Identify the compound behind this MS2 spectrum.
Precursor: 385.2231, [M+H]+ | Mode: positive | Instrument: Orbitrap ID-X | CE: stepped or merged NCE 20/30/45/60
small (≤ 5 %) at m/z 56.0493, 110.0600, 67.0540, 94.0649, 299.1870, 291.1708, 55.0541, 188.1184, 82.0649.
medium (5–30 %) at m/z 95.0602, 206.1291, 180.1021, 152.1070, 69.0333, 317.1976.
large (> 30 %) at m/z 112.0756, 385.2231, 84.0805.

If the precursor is [M+H]+, then M = 385.2231 - 1.0073 = 384.2158 Da.
Candidate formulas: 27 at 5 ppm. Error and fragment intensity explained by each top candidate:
C21H28N4O3 -0.8 ppm, 100%
C16H29ClN8O +1.4 ppm, 100%
C15H29N8O2P +1.9 ppm, 99%
C14H28N10OS -2.6 ppm, 99%
C14H25FN10O2 +3.2 ppm, 99%
Rather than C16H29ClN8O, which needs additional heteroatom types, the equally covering C21H28N4O3 is selected (-0.8 ppm, RDBE 10).
Interpreting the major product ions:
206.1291 C11H16N3O+, loss of C10H13NO2
180.1021 C10H14NO2+, loss of C11H15N3O
112.0756 C6H10NO+, loss of C15H19N3O2
95.0602 C5H7N2+, loss of C16H22N2O3
84.0805 C5H10N+, loss of C16H19N3O3; tetrahydropyridinium (piperidine type)
This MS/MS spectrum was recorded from O=C(Nc1ccccn1)C1CCN(C(=O)C2CCN(C(=O)C3CC3)CC2)CC1, which has the formula C21H28N4O3.
